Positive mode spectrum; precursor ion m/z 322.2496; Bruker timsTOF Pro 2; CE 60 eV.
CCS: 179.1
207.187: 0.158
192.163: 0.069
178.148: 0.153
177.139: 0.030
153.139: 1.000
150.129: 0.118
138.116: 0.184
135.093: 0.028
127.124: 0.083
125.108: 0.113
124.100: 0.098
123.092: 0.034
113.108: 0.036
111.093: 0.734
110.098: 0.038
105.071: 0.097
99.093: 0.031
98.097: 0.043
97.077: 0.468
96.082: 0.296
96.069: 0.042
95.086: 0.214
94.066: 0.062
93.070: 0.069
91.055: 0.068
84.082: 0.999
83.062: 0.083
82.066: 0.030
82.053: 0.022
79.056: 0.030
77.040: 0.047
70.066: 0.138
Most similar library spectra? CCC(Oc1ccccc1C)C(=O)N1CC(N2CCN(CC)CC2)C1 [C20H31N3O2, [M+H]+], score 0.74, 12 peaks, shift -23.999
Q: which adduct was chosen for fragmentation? [M+H]+
Exact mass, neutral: 321.2416
What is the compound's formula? C18H31N3O2
Groups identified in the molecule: amide, tertiary amine, piperazine, morpholine
Tentative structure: CC(C(=O)N1CCOCC1)N1CCN(CC2CC=CCC2)CC1
Compound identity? 2-{4-[(cyclohex-3-en-1-yl)methyl]piperazin-1-yl}-1-(morpholin-4-yl)propan-1-one
